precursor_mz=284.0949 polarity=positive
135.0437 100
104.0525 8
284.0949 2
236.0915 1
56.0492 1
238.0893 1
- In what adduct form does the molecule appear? [M+H]+
- Provide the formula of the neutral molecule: C13H17NO4S
- Label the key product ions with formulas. 135.0437 C8H7O2+; 104.0525 C4H10NS+
- Substructure-indicative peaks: 135.0437 = methylenedioxybenzyl or methoxybenzoyl
- Functional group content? carboxylic acid, amide, methoxy, thioether, benzene ring
- Which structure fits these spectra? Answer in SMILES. COc1ccc(C(=O)NC(CCSC)C(=O)O)cc1
- Identified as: 2-[(4-methoxyphenyl)formamido]-4-(methylsulfanyl)butanoic acid
- MS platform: Orbitrap ID-X
- Energy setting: NCE 15
